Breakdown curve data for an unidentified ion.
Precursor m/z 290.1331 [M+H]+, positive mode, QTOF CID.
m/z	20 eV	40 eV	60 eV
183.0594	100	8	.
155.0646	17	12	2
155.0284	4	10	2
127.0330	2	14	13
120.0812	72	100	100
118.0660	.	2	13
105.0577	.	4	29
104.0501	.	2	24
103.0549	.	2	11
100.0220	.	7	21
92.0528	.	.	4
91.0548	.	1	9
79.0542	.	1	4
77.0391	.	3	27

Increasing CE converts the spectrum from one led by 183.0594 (C8H11N2OS+) to one led by 120.0812 (C8H10N+).
Fragment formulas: 183.0594 C8H11N2OS+, 155.0646 C7H11N2S+, 127.0330 C5H7N2S+, 120.0812 C8H10N+, 118.0660 C8H8N+, 105.0577 C7H7N+, 104.0501 C7H6N+, 103.0549 C8H7+
Which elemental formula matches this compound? C15H19N3OS
What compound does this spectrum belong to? N-ethyl-2-[methyl(phenyl)amino]-N-(4-methyl-1,3-thiazol-2-yl)acetamide
Any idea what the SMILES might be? C(C(=O)N(CC)c1nc(C)cs1)N(C)c1ccccc1
